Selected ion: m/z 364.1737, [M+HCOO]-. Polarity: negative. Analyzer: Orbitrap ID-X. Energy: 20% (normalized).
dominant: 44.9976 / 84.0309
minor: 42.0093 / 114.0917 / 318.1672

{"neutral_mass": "319.1757", "formula": "C14H21N7O2", "fragments": "84.0309 CH2N5-", "groups": "amide; benzene ring", "smiles": "CC(C)(C)NC(=O)COc1ccc(CNn2nnnc2N)cc1"}
